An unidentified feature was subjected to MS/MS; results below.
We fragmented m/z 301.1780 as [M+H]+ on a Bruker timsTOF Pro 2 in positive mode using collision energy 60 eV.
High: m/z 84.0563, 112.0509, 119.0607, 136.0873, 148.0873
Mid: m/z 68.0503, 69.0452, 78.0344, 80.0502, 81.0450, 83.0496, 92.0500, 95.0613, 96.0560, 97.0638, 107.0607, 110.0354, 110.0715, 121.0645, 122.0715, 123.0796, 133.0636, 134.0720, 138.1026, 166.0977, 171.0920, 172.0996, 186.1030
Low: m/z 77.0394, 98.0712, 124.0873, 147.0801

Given [M+H]+, one obtains M = 301.1780 - 1.0073 = 300.1707 Da.
22 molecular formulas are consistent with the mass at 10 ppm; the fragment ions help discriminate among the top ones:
C12H21FN6O2 -0.9 ppm, 97%
C13H25N4O2P -2.6 ppm, 97%
C15H20N6O +2.9 ppm, 99%
Chosen: C15H20N6O. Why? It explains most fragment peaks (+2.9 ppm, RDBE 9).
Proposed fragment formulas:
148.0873 C8H10N3+, loss of C7H11N3O
136.0873 C7H10N3+, loss of C8H11N3O
119.0607 C7H7N2+, loss of C8H14N4O
112.0509 C4H6N3O+, loss of C11H15N3
84.0563 C3H6N3+, loss of C12H15N3O
Formula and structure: C15H20N6O; c1(NCC2CCOC2c2nnc(C)[nH]2)ccnc(C2CC2)n1
